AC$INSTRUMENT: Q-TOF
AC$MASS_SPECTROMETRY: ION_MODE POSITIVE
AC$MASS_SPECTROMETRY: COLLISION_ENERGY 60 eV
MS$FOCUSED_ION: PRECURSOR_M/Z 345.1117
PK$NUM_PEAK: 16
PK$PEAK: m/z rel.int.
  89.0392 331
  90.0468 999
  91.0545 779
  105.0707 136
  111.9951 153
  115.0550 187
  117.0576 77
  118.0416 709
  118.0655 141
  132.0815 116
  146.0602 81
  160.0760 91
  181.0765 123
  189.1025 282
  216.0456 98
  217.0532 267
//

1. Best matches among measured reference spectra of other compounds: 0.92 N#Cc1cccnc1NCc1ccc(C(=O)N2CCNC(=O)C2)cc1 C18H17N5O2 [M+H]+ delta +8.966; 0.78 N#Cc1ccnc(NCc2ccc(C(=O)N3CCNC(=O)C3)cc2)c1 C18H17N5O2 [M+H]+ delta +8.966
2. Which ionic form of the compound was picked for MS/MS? [M+H]+
3. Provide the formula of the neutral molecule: C17H17ClN4O2
4. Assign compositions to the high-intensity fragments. 217.0532 C12H10ClN2+, 189.1025 C11H13N2O+, 91.0545 C7H7+, 90.0468 C7H6+, 89.0392 C7H5+
5. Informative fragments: 91.0545 = benzyl/tropylium
6. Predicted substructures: amide; lactam; benzene ring; pyridine; piperazine; aryl chloride
7. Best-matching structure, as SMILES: O=C1CN(C(=O)c2ccc(CNc3ncccc3Cl)cc2)CCN1
